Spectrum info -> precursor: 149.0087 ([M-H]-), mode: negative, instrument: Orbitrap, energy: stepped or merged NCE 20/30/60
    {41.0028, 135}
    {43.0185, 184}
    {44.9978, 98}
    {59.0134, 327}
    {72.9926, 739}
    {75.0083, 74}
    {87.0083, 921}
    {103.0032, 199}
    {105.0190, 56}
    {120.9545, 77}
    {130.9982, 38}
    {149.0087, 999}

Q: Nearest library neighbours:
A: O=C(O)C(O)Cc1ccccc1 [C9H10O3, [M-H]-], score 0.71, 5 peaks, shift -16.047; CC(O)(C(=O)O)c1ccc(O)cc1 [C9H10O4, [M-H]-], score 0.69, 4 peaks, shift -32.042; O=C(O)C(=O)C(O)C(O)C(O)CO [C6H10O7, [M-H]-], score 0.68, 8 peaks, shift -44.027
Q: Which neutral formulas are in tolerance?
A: C4H6O6 (-3.1 ppm)
Q: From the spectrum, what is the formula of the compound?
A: C4H6O6
Q: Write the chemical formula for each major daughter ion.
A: 87.0083 C3H3O3-, 72.9926 C2HO3-, 59.0134 C2H3O2-
Q: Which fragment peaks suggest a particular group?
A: 59.0134 = acetate or sugar cross-ring ion
Q: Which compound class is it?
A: Carbohydrates and carbohydrate conjugates
Q: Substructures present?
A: carboxylic acid; alcohol
Q: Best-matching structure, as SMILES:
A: O=C(O)C(O)C(O)C(=O)O
Q: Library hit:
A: Tartaric acid
